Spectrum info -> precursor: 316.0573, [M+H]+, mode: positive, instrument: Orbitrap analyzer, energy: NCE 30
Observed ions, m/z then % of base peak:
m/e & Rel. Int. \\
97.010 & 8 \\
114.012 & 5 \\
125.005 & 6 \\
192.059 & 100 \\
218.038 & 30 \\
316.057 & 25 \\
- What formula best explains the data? C15H13N3OS2
- Structure, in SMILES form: O=C(Cc1cccs1)Nc1nnc(Cc2ccccc2)s1
